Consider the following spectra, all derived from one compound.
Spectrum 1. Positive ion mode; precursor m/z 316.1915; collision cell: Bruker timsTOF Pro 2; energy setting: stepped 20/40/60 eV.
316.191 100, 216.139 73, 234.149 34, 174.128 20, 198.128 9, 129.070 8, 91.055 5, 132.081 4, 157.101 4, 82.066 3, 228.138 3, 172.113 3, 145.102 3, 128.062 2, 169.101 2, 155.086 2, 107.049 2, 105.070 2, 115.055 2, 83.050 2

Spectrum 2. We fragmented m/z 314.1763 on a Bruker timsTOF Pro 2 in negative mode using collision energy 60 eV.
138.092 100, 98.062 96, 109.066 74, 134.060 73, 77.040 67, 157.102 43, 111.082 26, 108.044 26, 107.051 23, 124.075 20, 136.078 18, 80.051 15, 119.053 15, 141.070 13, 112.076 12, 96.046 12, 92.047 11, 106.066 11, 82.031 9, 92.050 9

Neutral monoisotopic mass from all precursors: 315.1842 from 316.1915 as [M+H]+; 315.1836 from 314.1763 as [M-H]-.
{"formula": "C19H25NO3", "fragments": "from the [M-H]- precursor, 138.092 C8H12NO-; 134.060 C8H8NO-; 109.066 C7H9O-; 98.062 C5H8NO-; 77.040 C6H5-", "smiles": "O=C(O)CC(c1ccccc1)C1CCN(C(=O)C2CCC2)CC1"}
